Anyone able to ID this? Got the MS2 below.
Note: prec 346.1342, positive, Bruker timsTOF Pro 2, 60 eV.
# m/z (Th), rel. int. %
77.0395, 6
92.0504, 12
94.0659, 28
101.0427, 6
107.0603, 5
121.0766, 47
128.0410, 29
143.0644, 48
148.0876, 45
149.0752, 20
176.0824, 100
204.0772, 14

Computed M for [M+H]+: 346.1342 - 1.0073 = 345.1269
Formula: C16H19N5O2S, +2.8 ppm, RDBE 10 (one of 68 candidates at 10 ppm).
What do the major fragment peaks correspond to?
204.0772 C10H10N3O2+, loss of C6H10N2S
176.0824 C9H10N3O+, loss of C7H10N2OS
148.0876 C8H10N3+, loss of C8H10N2O2S
143.0644 C6H11N2S+, loss of C10H9N3O2
128.0410 C5H8N2S+, loss of C11H12N3O2
Fragments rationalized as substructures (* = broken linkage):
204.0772 *C(=O)Cc1c(C)nc2cc(=O)[nH]n2c1C
176.0824 *Cc1c(C)nc2cc(=O)[nH]n2c1C
143.0644 *Nc1nc(CC)c(C)s1
Name: 2-{5,7-dimethyl-2-oxo-1H,2H-pyrazolo[1,5-a]pyrimidin-6-yl}-N-(4-ethyl-5-methyl-1,3-thiazol-2-yl)acetamide; Formula: C16H19N5O2S; SMILES: CCc1nc(NC(=O)Cc2c(C)nc3cc(=O)[nH]n3c2C)sc1C
